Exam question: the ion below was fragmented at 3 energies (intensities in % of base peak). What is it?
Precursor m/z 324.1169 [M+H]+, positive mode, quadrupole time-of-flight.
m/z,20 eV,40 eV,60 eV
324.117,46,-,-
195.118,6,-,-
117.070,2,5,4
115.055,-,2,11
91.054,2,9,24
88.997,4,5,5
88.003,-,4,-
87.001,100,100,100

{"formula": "C18H17N3OS", "smiles": "CC(NC(=O)c1cnns1)C(c1ccccc1)c1ccccc1"}
